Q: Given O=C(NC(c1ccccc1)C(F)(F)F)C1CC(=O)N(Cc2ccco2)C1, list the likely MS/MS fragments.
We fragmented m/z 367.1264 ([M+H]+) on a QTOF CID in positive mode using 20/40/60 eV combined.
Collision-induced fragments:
81.034;100.0 <C5H5O+>
96.045;3.5
109.045;41.8
124.040;5.3
159.043;96.2 <C8H6F3+>
188.069;3.5 <C9H9F3N+>
270.074;42.2 <C13H11F3NO2+>
299.101;79.8 <C14H14F3N2O2+>
Ion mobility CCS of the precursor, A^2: 184.8
